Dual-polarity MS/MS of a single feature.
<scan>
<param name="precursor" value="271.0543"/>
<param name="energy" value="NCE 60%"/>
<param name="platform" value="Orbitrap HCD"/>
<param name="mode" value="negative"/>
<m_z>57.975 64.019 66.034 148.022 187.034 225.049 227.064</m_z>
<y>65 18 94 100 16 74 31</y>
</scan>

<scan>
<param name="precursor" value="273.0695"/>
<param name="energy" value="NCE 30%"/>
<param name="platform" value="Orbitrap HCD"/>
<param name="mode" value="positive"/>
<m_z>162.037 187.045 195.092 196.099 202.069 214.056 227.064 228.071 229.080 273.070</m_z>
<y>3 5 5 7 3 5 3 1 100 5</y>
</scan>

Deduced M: 272.0616 from 271.0543 as [M-H]-, 272.0622 from 273.0695 as [M+H]+.
{"formula": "C14H12N2O2S", "fragments": "from the [M-H]- precursor, 227.064 C13H11N2S-; 225.049 C13H9N2S-; 148.022 C8H6NS-; 66.034 C4H4N-; 64.019 C4H2N-", "smiles": "Cc1cc(C)c2c(-n3cccc3)c(C(=O)O)sc2n1"}
